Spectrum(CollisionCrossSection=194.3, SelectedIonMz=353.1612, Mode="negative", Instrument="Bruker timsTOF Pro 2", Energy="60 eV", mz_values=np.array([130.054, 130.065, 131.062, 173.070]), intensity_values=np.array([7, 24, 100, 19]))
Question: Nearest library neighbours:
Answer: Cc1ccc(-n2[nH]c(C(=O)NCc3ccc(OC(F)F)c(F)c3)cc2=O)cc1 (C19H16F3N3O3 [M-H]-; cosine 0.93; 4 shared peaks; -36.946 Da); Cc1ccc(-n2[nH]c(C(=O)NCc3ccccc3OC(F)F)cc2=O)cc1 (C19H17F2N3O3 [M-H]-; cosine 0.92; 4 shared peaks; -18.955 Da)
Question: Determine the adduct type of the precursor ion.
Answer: [M-H]-
Question: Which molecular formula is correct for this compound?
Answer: C19H22N4O3
Question: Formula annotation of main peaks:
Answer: 173.070 C10H9N2O-; 131.062 C8H7N2-; 130.054 C8H6N2-
Question: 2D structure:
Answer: Cc1ccc(-n2[nH]c(C(=O)NC3CCC(=O)NC34CCC4)cc2=O)cc1
